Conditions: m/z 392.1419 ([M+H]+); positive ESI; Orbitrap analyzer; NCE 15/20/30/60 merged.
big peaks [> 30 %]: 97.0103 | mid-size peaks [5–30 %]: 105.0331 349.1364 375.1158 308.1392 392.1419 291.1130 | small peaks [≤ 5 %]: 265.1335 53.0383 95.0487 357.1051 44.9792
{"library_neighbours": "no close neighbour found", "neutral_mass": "391.1354", "formula": "C22H21N3O2S", "smiles": "O=C(NCc1cccs1)Nc1ccc2c(c1)N(C(=O)c1ccccc1)CCC2"}
